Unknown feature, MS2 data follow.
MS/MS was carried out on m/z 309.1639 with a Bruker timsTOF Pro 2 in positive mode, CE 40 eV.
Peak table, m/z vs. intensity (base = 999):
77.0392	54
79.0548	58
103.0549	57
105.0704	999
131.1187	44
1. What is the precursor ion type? [M+H]+
2. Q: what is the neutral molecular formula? C16H24N2O2S
3. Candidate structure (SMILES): OCCN1CCN(C(=O)CSCc2ccc(C)cc2)CC1
